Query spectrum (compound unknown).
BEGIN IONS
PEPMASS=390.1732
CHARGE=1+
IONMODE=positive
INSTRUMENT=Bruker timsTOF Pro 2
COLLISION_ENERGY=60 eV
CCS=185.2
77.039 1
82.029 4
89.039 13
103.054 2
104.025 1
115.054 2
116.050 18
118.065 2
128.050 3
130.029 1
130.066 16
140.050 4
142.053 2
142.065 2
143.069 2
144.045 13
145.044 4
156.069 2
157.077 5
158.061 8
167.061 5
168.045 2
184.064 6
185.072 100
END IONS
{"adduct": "[M+H]+", "formula": "C22H20FN5O", "name": "N-{2-[1-(4-fluorophenyl)-1H-pyrazol-3-yl]ethyl}-2-(3-methyl-1H-pyrazol-1-yl)benzamide", "smiles": "Cc1ccn(-c2ccccc2C(=O)NCCc2ccn(-c3ccc(F)cc3)n2)n1"}
